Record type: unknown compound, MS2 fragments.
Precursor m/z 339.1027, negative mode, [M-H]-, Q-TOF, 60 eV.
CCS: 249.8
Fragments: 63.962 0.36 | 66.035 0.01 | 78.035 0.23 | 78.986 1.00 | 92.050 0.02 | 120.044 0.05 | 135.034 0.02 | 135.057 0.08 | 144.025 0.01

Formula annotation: C15H20N2O5S
Double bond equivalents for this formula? 7
Annotated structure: CN(C(=O)c1cccc(C(=O)O)n1)C1CCCCC1S(C)(=O)=O
